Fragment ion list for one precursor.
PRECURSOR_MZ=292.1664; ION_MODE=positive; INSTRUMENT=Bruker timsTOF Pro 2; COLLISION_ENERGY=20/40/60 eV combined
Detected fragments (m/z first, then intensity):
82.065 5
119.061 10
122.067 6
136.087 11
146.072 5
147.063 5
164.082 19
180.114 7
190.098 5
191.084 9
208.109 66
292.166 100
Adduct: [M+H]+
Formula: C15H21N3O3
Smiles: Cc1occc1-c1cc(NC(=O)CC(C)C)n(CCO)n1
